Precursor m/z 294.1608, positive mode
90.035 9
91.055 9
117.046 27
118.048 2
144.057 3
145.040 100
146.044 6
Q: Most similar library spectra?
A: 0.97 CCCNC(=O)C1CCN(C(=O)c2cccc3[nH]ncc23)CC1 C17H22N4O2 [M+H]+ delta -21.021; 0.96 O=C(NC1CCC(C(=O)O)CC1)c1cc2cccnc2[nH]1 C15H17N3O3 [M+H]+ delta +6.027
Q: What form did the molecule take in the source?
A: [M+H]+
Q: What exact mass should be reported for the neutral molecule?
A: 293.1528
Q: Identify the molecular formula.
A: C18H19N3O
Q: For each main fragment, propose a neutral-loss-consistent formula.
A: 145.040 C8H5N2O+, 117.046 C7H5N2+, 91.055 C7H7+
Q: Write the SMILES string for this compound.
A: CCC(Cc1ccccc1)NC(=O)c1cccc2cn[nH]c12
Q: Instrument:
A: Bruker timsTOF Pro 2
Q: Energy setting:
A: 40 eV
Q: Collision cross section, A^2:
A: 168.2
